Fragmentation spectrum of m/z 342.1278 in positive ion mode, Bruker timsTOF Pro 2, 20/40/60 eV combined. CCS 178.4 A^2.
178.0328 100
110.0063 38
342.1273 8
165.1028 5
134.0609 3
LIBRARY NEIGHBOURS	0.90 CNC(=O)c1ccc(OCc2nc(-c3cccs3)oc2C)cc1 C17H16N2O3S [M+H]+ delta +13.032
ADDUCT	[M+H]+
NEUTRAL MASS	341.1198
FORMULA	C18H19N3O2S
SMILES	Cc1oc(-c2ccsc2)nc1CN(C)Cc1cccc(C(N)=O)c1
